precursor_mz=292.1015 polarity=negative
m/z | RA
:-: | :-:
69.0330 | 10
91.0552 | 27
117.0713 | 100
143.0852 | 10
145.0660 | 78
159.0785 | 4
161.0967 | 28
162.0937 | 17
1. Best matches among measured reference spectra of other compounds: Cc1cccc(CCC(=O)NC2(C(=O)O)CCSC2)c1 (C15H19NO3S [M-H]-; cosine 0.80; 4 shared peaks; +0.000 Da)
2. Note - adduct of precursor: [M-H]-
3. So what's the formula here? C15H19NO3S
4. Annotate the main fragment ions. 162.0937 C10H12NO-, 145.0660 C10H9O-, 117.0713 C9H9-, 91.0552 C7H7-, 69.0330 C4H5O-
5. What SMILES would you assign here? Cc1ccc(CCC(=O)NC2(C(=O)O)CCSC2)cc1
6. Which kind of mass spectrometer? Bruker timsTOF Pro 2
7. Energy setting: 60 eV
8. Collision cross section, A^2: 176.5
